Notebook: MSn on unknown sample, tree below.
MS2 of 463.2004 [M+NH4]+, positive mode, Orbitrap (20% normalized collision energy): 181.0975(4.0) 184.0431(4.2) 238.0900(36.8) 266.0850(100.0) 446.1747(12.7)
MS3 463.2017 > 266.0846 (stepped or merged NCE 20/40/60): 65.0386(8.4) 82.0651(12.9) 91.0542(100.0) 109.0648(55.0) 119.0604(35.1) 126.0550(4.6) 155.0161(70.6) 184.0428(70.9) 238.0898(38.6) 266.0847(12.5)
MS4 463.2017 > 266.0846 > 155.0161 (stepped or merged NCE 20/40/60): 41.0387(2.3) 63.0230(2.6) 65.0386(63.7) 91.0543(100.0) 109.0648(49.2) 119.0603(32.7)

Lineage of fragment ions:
C22H31N4O5S+ -(C9H15N3O2)-> C13H16NO3S+ -(C6H9NO)-> C7H7O2S+
formula	C22H27N3O5S
smiles	CCOC(=O)Nc1ccc(NC(=O)C2CCN(S(=O)(=O)c3ccc(C)cc3)CC2)cc1
